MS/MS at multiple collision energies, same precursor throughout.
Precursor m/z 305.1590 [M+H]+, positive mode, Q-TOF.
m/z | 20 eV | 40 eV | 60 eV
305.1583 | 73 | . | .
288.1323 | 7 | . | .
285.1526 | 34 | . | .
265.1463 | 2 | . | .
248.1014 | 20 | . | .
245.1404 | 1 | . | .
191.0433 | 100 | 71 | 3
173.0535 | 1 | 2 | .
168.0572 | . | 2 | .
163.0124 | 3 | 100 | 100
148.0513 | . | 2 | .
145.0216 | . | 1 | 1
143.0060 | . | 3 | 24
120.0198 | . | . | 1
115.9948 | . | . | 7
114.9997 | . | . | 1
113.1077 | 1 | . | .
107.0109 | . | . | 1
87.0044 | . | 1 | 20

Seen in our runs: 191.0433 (C7H6F3N2O+) tops the low-energy scan, 163.0124 (C5H2F3N2O+) tops the high-energy scan.
Fragmentation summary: 285.1526 C13H19F2N4O+; 248.1014 C10H13F3N3O+; 191.0433 C7H6F3N2O+; 163.0124 C5H2F3N2O+; 143.0060 C5HF2N2O+. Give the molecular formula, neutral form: C13H19F3N4O. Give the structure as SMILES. C1(C)CN(C(=O)c2cnn(CC)c2C(F)(F)F)CC(C)N1.
